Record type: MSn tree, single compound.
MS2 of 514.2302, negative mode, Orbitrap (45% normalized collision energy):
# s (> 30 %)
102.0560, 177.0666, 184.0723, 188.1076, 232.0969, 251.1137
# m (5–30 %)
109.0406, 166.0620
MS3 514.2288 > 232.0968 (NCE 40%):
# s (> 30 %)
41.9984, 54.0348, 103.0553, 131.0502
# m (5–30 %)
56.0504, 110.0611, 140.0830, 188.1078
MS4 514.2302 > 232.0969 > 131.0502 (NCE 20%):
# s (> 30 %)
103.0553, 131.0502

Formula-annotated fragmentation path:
C25H32N5O7- -(C12H18N4O4)-> C13H14NO3- -(C4H7NO2)-> C9H7O-
{"adduct": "[M-H]-", "formula": "C25H33N5O7", "class": "Hybrid peptides", "smiles": "CCC(NC(=O)CC(NC(=O)C(CO)NC(=O)C(CC)NC(=O)c1ccc[nH]1)c1ccccc1)C(=O)O", "name": "Asterinin D"}
